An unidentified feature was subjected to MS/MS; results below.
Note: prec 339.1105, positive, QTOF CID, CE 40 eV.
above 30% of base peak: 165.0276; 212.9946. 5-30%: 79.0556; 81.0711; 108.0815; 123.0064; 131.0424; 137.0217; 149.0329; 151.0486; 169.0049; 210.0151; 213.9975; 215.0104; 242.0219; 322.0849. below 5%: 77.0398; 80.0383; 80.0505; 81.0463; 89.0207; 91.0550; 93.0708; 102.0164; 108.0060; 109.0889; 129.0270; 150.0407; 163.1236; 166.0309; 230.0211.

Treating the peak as [M+H]+ leaves a neutral of 339.1105 - 1.0073 = 338.1032 Da.
Of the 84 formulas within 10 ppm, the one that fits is C12H17F3N4O2S (+2.3 ppm, RDBE 5).
Formulas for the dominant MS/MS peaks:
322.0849 C12H15F3N3O2S+, loss of ammonia (H3N)
242.0219 C6H7F3N3O2S+, loss of C6H11N
215.0104 C5H6F3N2O2S+, loss of C7H12N2
212.9946 C5H4F3N2O2S+, loss of C7H14N2
210.0151 C5H6F2N3O2S+, loss of C7H12FN
169.0049 C4H4F3N2S+, loss of C8H14N2O2
151.0486 C5H6F3N2+, loss of C7H12N2O2S
149.0329 C5H4F3N2+, loss of C7H14N2O2S
81.0711 C6H9+, loss of C6H9F3N4O2S
Candidate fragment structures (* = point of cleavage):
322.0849 *C1CN(S(=O)(=O)c2cc(C(F)(F)F)nn2C)CC12CCC2
215.0104 *S(=O)(=O)c1cc(C(F)(F)F)nn1C
212.9946 *S(=O)(=O)c1cc(C(F)(F)F)nn1C
151.0486 *c1cc(C(F)(F)F)nn1C
It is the C12H17F3N4O2S compound drawn as Cn1nc(C(F)(F)F)cc1S(=O)(=O)N1CC(N)C2(CCC2)C1.
